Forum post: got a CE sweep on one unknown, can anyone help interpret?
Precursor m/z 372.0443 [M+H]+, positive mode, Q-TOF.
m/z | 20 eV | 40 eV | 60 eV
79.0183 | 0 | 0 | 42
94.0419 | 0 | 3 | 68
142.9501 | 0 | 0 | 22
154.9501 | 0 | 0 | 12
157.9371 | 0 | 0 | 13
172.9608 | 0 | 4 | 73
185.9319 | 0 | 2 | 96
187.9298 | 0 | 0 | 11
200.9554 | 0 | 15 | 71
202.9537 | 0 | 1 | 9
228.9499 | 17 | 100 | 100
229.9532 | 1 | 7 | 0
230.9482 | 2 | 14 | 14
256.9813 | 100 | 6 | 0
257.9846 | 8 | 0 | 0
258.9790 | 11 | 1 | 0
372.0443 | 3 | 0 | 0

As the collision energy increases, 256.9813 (C10H10BrO3+) gives way to 228.9499 (C8H6BrO3+) as the dominant ion.
Formula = C15H18BrNO5
Smiles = CCOc1c(Br)cc(C(=O)N2CCCC2C(=O)O)cc1OC
